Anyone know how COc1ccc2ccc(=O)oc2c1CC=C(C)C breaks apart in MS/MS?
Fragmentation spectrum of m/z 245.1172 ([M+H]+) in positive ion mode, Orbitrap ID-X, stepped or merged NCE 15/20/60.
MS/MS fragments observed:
95.0489 [8.0%] 97.0074 [3.8%] [C8H+] 103.0540 [36.1%] [C8H7+] 131.0491 [66.7%] [C9H7O+] 189.0549 [100.0%] [C11H9O3+] 245.1177 [10.6%] [C15H17O3+]
